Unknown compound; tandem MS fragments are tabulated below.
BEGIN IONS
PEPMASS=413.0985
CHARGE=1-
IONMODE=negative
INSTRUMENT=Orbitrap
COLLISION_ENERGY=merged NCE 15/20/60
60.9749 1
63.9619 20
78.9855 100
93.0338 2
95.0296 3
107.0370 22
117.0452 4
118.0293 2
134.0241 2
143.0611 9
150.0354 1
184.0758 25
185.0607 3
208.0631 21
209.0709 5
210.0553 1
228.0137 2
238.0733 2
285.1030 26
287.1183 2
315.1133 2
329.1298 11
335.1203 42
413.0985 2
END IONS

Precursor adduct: [M-H]-
Give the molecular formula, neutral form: C21H19FN2O4S
Name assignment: 2-[2-fluoro(methylsulfonyl)anilino]-N-(4-phenoxyphenyl)acetamide
Predicted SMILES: CS(=O)(=O)N(CC(=O)Nc1ccc(Oc2ccccc2)cc1)c1ccccc1F
